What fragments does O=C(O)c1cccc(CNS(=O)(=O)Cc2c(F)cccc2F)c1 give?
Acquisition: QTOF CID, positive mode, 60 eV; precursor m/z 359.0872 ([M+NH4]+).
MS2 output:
mass/charge  Rel. Int.  annotation
76.031  25
77.039  192
79.055  80
89.039  48
91.055  39  C7H7+
101.020  65
104.050  69
105.058  138  C7H7N+
107.030  39  C7H4F+
107.049  138  C7H7O+
127.036  999  C7H5F2+
135.045  494
